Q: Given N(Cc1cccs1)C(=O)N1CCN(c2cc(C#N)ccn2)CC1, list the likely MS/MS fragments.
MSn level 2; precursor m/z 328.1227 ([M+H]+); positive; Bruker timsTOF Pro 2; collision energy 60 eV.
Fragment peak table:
97.011	100
146.072	42
103.029	27
119.061	13
120.057	10
144.056	6
173.082	4
157.065	4
